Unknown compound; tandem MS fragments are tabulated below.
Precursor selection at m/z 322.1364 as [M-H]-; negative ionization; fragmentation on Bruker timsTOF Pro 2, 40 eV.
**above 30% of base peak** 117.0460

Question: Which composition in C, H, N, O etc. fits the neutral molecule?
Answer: C19H18FN3O
Question: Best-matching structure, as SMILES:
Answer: O=C(NCCn1cnc2ccccc21)C1(c2ccc(F)cc2)CC1
